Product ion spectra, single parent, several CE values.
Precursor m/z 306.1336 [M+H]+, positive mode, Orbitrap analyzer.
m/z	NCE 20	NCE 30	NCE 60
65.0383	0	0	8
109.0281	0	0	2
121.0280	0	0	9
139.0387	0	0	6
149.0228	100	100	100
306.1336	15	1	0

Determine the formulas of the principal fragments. 149.0228 C8H5O3+
Based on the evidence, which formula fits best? C16H19NO5
Compound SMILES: CCOC(=O)C1CCN(C(=O)c2ccc3c(c2)OCO3)CC1
